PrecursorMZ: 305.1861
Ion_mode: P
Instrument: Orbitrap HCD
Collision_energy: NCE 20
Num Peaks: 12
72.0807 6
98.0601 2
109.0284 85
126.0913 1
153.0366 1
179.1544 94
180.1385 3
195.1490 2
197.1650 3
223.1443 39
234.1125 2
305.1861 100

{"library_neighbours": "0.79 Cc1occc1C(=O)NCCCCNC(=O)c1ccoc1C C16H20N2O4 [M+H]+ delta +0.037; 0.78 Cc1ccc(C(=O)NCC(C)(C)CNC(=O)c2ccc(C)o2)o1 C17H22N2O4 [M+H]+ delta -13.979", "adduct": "[M+H]+", "formula": "C17H24N2O3", "precursor_ion": "C17H25N2O3+", "fragments": "223.1443 C12H19N2O2+, 197.1650 C11H21N2O+, 179.1544 C11H19N2+, 109.0284 C6H5O2+, 72.0807 C4H10N+", "groups": "amide, piperidine, pyrrolidine, furan", "smiles": "Cc1occc1C(=O)N1CCC(CC(=O)N2CCCC2)CC1"}
